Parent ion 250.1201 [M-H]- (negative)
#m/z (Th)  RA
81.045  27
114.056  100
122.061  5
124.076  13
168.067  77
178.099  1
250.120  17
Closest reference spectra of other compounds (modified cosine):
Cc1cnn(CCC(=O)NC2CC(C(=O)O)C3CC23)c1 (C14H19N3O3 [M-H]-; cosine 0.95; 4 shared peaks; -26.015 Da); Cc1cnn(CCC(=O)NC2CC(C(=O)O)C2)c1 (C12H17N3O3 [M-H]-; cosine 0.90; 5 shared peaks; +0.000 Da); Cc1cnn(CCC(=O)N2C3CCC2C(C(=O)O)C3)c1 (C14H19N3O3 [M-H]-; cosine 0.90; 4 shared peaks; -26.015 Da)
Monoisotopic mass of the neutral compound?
251.1270
Possible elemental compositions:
C12H17N3O3 (+1.5 ppm), C9H18FN3O4 (-3.0 ppm), C10H22NO4P (-5.1 ppm), C11H22ClNO3 (-5.8 ppm); 9 CHNOPSFCl formulas within 10 ppm
Top-ranked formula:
C12H17N3O3
Functional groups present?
carboxylic acid; amide; pyrrolidine; pyrazole
Propose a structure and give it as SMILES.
Cc1cnn(CCC(=O)N2CCCC2C(=O)O)c1
Instrument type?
Bruker timsTOF Pro 2
Collision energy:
20 eV
